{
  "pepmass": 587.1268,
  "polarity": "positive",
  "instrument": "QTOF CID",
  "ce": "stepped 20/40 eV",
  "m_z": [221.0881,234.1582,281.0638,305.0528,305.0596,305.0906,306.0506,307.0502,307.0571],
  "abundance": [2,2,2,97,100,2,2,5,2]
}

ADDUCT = [2M+Na]+
FORMULA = C12H14N2O4S
